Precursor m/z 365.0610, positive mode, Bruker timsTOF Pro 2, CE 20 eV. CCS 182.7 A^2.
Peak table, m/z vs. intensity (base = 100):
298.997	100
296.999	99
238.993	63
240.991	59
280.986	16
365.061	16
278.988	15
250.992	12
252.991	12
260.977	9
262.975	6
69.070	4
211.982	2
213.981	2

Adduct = [M+H]+
Formula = C15H17BrN4O2
Smiles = O=C(COC1CCCC1)Nc1cc(Br)ccc1-n1cncn1
